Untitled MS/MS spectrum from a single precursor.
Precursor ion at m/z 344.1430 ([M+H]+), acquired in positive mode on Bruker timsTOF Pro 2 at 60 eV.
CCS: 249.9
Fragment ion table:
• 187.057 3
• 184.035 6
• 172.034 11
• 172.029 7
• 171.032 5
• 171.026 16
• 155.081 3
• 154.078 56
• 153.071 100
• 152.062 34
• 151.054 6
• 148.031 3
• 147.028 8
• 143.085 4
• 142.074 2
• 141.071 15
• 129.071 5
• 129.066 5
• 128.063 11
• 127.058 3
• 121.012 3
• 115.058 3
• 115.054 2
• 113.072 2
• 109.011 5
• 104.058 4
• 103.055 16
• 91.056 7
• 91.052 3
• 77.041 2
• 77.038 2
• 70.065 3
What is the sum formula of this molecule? C18H21N3O2S
Structure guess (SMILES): c1(C(Cc2ccccc2)NC(=O)C(=O)N2CCC(N)C2)cccs1
